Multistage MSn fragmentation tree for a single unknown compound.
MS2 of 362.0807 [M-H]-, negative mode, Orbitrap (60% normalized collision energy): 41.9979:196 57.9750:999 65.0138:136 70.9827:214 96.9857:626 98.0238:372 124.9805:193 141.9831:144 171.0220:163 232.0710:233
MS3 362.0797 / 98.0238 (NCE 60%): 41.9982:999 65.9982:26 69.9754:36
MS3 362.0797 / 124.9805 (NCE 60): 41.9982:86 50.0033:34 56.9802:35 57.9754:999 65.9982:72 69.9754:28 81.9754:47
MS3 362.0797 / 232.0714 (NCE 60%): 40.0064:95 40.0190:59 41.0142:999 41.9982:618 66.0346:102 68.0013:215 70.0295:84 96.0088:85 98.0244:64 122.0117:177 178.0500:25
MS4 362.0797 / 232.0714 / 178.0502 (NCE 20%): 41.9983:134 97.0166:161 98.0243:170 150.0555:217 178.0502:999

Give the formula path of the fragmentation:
C16H16N3O5S-, minus C12H12N2O3S gives C4H4NO2-
Chemical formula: C16H17N3O5S
Can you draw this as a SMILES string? CCOC(=O)c1csc(NC(=O)C2CC(=O)N(Cc3ccco3)C2)n1
